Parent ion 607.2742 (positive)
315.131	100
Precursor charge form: [2M+Na]+
What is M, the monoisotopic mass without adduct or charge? 292.1423
Deduce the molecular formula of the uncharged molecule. C15H20N2O4
Which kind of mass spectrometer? Bruker timsTOF Pro 2
CE: 20 eV
Collision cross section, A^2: 234.2
